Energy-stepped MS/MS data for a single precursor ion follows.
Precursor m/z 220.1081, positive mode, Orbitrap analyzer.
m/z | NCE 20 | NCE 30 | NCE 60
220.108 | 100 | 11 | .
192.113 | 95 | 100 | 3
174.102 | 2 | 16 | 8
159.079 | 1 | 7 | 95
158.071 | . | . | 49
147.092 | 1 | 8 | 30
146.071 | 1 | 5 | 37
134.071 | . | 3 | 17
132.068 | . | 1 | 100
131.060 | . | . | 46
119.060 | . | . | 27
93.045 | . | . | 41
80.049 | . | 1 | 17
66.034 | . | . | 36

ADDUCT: [M+H]+
FRAGMENTS: 192.113 C10H14N3O+, 174.102 C10H12N3+, 159.079 C9H9N3+, 158.071 C9H8N3+, 146.071 C8H8N3+, 134.071 C7H8N3+
FORMULA: C11H13N3O2
SMILES: Cc1cc(C(=O)O)nc2c(C(C)C)cnn12
